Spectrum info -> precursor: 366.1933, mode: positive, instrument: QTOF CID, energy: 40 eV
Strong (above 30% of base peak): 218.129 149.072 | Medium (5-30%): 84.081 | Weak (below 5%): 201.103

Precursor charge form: [M+H]+. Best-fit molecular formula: C20H23N5O2. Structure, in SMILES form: n1[nH]c(C(=O)N2CCC(n3c(=O)[nH]c4ccccc43)CC2)c2c1CCCC2.
